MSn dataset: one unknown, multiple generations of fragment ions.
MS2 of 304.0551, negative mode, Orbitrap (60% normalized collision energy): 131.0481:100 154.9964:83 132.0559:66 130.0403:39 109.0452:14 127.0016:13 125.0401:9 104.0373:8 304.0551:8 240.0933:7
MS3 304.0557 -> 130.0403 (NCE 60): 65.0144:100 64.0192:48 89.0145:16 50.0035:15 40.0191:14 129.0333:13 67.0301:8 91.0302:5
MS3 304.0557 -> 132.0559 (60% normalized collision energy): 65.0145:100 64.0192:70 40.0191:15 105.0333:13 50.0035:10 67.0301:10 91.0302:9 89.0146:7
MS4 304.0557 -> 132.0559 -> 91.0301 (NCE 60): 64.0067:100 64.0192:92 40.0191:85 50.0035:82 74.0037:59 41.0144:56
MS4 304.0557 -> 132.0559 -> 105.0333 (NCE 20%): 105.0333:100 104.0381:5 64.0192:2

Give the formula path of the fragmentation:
C14H11FN3O2S- -(C7H7FO2S)-> C7H4N3-
C14H11FN3O2S- -(C7H5FO2S)-> C7H6N3- -(C2H3N)-> C5H3N2-
C14H11FN3O2S- -(C7H5FO2S)-> C7H6N3- -(C2H3)-> C5H3N3-
Which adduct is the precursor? [M-H]-. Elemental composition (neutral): C14H12FN3O2S. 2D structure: Cc1cc(F)ccc1S(=O)(=O)Nc1ccn2nccc2c1.
